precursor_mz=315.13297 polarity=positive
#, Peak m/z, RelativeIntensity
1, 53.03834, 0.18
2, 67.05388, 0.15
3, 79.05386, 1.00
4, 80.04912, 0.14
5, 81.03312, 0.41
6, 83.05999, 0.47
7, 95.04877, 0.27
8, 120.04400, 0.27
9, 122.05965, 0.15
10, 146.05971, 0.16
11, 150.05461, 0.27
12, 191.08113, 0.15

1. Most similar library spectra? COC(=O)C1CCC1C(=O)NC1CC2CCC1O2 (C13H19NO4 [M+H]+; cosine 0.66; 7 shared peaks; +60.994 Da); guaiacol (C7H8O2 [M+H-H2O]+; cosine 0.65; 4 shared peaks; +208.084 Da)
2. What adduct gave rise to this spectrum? [M+H]+
3. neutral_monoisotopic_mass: 314.1267
4. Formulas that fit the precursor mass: C12H18F4N2O3 (+1.1 ppm), C7H20Cl2N10 (+2.4 ppm), C17H18N2O4 (-3.1 ppm), C10H23FN4O2S2 (+3.3 ppm), C10H23N2O7P (+4.5 ppm); 23 CHNOPSFCl formulas within 5 ppm
5. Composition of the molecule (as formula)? C17H18N2O4
6. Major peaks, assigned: 150.05461 C8H8NO2+; 146.05971 C9H8NO+; 120.04400 C7H6NO+; 95.04877 C6H7O+; 83.05999 C4H7N2+; 81.03312 C5H5O+; 79.05386 C6H7+; 53.03834 C4H5+
7. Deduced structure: c1ccc2c(c1)OCC(Cc1noc(C3CC4CCC3O4)n1)O2
8. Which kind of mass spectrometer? Orbitrap ID-X
9. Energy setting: NCE 60
